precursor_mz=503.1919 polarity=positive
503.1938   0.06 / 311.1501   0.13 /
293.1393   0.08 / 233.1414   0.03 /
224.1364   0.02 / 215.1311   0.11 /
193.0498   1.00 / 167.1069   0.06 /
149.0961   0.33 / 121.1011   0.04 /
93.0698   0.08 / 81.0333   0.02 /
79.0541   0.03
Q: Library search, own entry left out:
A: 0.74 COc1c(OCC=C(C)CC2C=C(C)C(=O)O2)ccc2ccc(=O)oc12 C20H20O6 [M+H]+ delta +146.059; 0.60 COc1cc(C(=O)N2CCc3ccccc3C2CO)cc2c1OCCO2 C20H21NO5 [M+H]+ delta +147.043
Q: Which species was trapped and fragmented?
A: [M+H-H2O]+
Q: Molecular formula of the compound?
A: C26H32O11
Q: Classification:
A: Lipids and lipid-like molecules / Saccharolipids
Q: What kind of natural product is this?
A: Polyketides; Chromanes
Q: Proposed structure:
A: Cc1cc(=O)c2c(O)cc(OC3OC(COC(=O)C4=CCC(C(C)(C)O)CC4)C(O)C(O)C3O)cc2o1
Q: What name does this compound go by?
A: cypellocarpin C
Q: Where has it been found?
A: Eucalyptus cypellocarpa, Eucalyptus camaldulensis and 1 more
Q: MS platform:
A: Orbitrap ID-X
Q: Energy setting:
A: merged NCE 15/20/60
